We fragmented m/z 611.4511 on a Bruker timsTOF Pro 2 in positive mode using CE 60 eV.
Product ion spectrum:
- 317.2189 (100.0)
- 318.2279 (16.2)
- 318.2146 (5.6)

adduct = [2M+Na]+
formula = C17H30N2O2
precursor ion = C34H60N4NaO4+
